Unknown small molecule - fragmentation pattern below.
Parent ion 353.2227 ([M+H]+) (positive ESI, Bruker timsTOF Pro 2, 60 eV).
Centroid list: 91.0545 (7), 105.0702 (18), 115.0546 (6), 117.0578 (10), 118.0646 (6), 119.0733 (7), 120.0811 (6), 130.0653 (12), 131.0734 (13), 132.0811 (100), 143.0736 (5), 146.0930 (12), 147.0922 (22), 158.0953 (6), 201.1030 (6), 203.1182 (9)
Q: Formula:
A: C22H28N2O2
Q: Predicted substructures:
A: amide, secondary amine, benzene ring
Q: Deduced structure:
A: Cc1ccc(C(C)C)c(OC(C)C(=O)Nc2cccc3c2CNCC3)c1
